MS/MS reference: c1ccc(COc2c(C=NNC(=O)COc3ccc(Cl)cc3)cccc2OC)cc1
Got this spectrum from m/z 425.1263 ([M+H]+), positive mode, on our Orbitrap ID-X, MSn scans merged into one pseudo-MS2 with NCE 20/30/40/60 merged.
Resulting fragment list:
425.1259:251[C23H22ClN2O4+] 297.1234:47[C17H17N2O3+] 269.1284:32[C16H17N2O2+] 267.1015:56 91.0539:999[C7H7+] 65.0384:422[C5H5+] 63.0228:44[C5H3+] 51.0229:46
